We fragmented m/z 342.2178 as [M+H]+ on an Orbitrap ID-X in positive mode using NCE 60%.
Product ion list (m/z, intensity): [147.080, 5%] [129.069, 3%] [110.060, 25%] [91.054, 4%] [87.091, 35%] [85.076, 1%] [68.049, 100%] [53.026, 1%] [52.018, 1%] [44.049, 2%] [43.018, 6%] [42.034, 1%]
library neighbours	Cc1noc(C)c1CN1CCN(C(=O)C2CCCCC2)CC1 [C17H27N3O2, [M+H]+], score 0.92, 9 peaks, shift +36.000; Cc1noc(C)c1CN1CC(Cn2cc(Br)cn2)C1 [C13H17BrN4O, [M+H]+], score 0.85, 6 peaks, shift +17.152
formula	C20H27N3O2
diagnostic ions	91.054 = benzyl/tropylium
smiles	c1(CCCC(=O)N2CCN(Cc3c(C)noc3C)CC2)ccccc1
